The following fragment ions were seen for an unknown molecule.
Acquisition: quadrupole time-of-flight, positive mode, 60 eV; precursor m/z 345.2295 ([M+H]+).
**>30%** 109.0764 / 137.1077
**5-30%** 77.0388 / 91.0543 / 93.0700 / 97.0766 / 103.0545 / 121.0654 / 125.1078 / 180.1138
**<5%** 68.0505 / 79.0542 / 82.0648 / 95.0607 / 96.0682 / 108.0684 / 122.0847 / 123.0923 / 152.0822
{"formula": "C19H28N4O2", "groups": "urea, benzene ring, pyrazole", "smiles": "CCOc1ccc(C(C)NC(=O)NCc2c(C)nn(CC)c2C)cc1"}
